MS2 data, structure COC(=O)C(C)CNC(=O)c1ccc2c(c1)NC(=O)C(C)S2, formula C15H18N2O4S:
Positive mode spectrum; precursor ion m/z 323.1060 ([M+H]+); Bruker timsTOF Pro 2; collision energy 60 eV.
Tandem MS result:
```
91.055 4,
94.996 13,
106.066 4,
116.050 4,
117.058 21,
122.007 100,
123.027 4,
133.012 3,
135.015 6,
135.027 9,
149.030 4,
150.038 10,
160.022 2,
163.010 2,
178.033 15,
206.028 11
```
Collision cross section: 246.8
